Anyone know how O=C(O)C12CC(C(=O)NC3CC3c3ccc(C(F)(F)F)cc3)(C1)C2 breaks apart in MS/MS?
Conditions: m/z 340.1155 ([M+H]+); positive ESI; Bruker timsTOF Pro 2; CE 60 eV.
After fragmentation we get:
83.049 16
109.045 20
115.055 60
116.063 50
145.045 78
159.042 39
164.044 65
165.051 100
